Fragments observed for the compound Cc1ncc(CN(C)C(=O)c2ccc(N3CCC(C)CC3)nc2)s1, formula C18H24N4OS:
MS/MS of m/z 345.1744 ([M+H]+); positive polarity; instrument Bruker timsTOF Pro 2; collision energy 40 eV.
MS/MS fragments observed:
• m/z = 112.022 | y = 10 | id = C5H6NS+
• m/z = 176.131 | y = 23 | id = C11H16N2+
• m/z = 203.118 | y = 100 | id = C12H15N2O+
• m/z = 205.133 | y = 6 | id = C12H17N2O+
• m/z = 232.145 | y = 10 | id = C13H18N3O+
• m/z = 234.160 | y = 6 | id = C13H20N3O+
• m/z = 343.159 | y = 4
• m/z = 345.174 | y = 17 | id = C18H25N4OS+
Collision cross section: 189.0
